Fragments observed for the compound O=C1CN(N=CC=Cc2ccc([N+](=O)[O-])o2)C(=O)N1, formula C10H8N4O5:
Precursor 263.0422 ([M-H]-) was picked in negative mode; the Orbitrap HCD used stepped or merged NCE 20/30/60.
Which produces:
41.9980 (I=1000)
263.0412 (I=230)
45.9929 (I=135)
99.0194 (I=74)
178.0251 (I=40)
173.0349 (I=23)
220.0355 (I=22)
